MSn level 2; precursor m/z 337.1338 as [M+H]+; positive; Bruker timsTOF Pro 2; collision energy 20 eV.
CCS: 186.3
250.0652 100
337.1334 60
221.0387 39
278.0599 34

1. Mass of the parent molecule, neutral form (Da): 336.1256
2. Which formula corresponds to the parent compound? C15H20N4O3S
3. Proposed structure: CCN(C)C(=O)CNC(=O)c1sc(-c2c(C)noc2C)nc1C
